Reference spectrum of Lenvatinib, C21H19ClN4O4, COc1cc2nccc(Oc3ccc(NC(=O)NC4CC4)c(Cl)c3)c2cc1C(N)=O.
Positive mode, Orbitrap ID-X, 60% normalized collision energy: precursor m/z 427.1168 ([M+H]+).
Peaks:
**major (above 30% of base peak)** 312.0301, 370.0591 [C18H13ClN3O4+]
**moderate (5-30%)** 170.0474, 187.0502 [C10H7N2O2+], 202.0738, 234.0635, 284.0352, 327.0166, 338.0330 [C17H9ClN3O3+], 344.0800 [C17H15ClN3O3+]
**minor (below 5%)** 159.0678, 201.0661 [C11H9N2O2+], 219.0767 [C11H11N2O3+], 283.0281 [C15H8ClN2O2+], 286.0510, 310.0142, 311.0224 [C16H8ClN2O3+], 327.0527 [C17H12ClN2O3+]
